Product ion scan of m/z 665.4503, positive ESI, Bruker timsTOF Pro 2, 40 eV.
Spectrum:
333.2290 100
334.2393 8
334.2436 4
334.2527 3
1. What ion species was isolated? [2M+H]+
2. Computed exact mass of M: 332.2212
3. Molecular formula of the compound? C18H28N4O2
4. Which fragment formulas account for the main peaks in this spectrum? 333.2290 C18H29N4O2+
